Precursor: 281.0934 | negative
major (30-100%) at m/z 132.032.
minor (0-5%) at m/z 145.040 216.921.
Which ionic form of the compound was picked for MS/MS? [M-H]-
Determine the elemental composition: C16H14N2O3
Chemical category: Indazoles
What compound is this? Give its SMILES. O=C(O)COc1nn(Cc2ccccc2)c2ccccc12
Proposed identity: bendazac
Which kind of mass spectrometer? Orbitrap ID-X
Which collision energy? NCE 60
